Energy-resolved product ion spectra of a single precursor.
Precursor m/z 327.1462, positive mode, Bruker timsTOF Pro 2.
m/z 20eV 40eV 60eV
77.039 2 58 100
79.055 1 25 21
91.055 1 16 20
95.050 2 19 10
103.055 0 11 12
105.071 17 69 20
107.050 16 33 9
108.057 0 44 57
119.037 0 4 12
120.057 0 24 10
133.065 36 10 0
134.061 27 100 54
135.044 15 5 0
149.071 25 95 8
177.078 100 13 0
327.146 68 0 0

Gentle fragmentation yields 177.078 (C8H9N4O+) as the main ion, while stronger fragmentation makes 77.039 (C6H5+) the main ion.
- Precursor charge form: [M+H]+
- Exercise: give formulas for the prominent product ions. 177.078 C8H9N4O+; 135.044 C8H7O2+; 133.065 C9H9O+; 107.050 C7H7O+; 105.071 C8H9+; 103.055 C8H7+; 95.050 C6H7O+; 91.055 C7H7+
- What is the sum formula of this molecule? C17H18N4O3
- Best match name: 1-[5-(3-methoxyphenyl)-2H-1,2,3,4-tetrazol-2-yl]-3-phenoxypropan-2-ol
- Inferred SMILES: COc1cccc(-c2nnn(CC(O)COc3ccccc3)n2)c1
